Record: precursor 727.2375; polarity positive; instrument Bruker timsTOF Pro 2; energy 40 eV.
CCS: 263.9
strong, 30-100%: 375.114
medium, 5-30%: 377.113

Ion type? [2M+Na]+
From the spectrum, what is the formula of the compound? C20H20N2O2S
